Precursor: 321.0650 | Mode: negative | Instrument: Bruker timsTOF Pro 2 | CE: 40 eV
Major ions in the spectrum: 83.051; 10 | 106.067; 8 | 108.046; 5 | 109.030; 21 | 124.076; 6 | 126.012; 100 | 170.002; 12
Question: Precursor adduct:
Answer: [M-H]-
Question: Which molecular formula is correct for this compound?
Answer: C15H15ClN2O4
Question: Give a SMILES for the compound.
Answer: Cc1noc(C)c1CCC(=O)Nc1cc(Cl)ccc1C(=O)O
